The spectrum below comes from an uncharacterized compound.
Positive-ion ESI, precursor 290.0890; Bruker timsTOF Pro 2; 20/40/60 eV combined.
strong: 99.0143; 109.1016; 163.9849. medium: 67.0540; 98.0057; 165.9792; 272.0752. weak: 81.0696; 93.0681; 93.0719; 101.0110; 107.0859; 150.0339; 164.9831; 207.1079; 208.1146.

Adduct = [M+H]+
Formula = C12H19NO3S2
Smiles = CC1CCC(O)(CS(=O)(=O)Cc2nccs2)CC1
